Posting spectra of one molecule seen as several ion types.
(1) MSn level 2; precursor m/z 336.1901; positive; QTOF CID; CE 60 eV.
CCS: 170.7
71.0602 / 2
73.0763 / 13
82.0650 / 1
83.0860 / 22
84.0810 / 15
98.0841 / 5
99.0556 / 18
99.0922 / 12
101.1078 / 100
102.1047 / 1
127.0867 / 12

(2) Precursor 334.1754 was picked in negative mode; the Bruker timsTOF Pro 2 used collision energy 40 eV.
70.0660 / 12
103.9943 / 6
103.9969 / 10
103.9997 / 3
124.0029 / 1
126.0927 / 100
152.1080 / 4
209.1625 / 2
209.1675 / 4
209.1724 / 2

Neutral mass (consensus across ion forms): 335.1828 from 336.1901 as [M+H]+; 335.1827 from 334.1754 as [M-H]-
{"formula": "C15H24F3N3O2", "fragments": "from the [M+H]+ precursor, 101.1078 C5H13N2+; 99.0556 C4H7N2O+; 84.0810 C5H10N+; 83.0860 C6H11+; 73.0763 C3H9N2+", "smiles": "C(=O)(CC1CCCC1)N1CCCN(C(=O)NCC(F)(F)F)CC1", "name": "4-(2-cyclopentylacetyl)-N-(2,2,2-trifluoroethyl)-1,4-diazepane-1-carboxamide"}
